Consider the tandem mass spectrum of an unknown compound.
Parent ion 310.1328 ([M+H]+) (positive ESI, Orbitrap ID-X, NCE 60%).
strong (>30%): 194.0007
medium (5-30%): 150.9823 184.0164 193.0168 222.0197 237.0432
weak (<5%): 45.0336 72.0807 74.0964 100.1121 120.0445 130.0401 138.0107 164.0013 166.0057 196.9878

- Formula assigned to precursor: C15H21ClN3O2+
- What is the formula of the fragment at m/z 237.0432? C11H10ClN2O2+
- Neutral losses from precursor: C4H11N (diethylamine) to 237.0432
- Assigned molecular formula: C15H20ClN3O2
- Proposed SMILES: CCN(CC)CCNC(=O)c1cc(C#N)c(Cl)cc1OC
